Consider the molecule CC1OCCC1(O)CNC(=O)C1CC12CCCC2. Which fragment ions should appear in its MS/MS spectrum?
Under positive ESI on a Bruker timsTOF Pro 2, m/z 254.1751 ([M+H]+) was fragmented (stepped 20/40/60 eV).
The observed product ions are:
-----
- m/z 77.039 intensité 86
- m/z 79.054 intensité 184
- m/z 85.065 intensité 107
- m/z 95.086 intensité 298
- m/z 96.081 intensité 95
- m/z 97.065 intensité 911
- m/z 105.070 intensité 85
- m/z 114.092 intensité 100
- m/z 123.081 intensité 999
- m/z 140.108 intensité 129
- m/z 236.165 intensité 117
- m/z 254.175 intensité 686
-----
Collision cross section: 159.8
